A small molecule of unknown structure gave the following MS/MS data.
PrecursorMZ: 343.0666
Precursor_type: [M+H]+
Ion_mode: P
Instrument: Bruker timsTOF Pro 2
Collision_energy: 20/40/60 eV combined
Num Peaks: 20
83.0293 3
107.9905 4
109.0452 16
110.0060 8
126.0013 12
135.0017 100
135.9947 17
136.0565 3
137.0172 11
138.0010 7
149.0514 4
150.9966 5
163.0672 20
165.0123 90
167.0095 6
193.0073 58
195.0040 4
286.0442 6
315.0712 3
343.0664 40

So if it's [M+H]+, the molecule itself is 343.0666 - 1.0073 = 342.0593 Da.
Of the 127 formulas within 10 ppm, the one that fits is C16H11FN4O2S (+1.9 ppm, RDBE 13).
Formulas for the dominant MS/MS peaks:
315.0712 C15H12FN4OS+, loss of carbon monoxide (CO)
163.0672 C9H8FN2+, loss of C7H4N2O2S
150.9966 C6H3N2OS+, loss of C10H9FN2O
149.0514 C8H6FN2+, loss of C8H6N2O2S
137.0172 C6H5N2S+, loss of C10H7FN2O2
135.0017 C6H3N2S+, loss of C10H9FN2O2
109.0452 C7H6F+, loss of C9H6N4O2S; fluorobenzyl
Here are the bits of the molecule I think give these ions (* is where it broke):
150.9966 *n1cnc2sccc2c1=O
109.0452 *c1ccc(C)c(F)c1
Candidate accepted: Cc1ccc(-c2noc(Cn3cnc4sccc4c3=O)n2)cc1F, C16H11FN4O2S.
